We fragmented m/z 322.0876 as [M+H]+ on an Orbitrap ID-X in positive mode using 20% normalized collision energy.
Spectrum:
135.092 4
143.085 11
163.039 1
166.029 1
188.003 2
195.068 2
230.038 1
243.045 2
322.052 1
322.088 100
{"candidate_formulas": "C8H17F2N3O6S (-0.9 ppm), C16H17Cl2N3 (+1.2 ppm), C11H22ClF2NOS2 (+1.2 ppm), C15H11N7S (+2.1 ppm); 38 CHNOPSFCl formulas within 5 ppm", "formula": "C16H17Cl2N3", "rdbe": "9"}
